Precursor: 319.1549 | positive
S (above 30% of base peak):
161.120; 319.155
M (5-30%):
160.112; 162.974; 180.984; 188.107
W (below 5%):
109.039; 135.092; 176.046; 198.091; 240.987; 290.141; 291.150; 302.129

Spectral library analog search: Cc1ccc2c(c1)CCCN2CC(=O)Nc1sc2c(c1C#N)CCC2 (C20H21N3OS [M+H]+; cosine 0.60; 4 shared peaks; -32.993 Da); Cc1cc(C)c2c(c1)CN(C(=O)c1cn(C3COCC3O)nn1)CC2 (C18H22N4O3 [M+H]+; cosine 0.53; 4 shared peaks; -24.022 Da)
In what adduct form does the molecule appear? [M+H]+
Top-ranked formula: C19H18N4O
Assign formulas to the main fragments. 188.107 C12H14NO+; 161.120 C11H15N+; 160.112 C11H14N+
Which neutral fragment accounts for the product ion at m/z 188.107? C7H5N3
Structural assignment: Cc1cc(C)c2c(c1)CCCN2C(=O)c1nnc2ccccc2n1
Instrument: Orbitrap ID-X
Energy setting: NCE 20
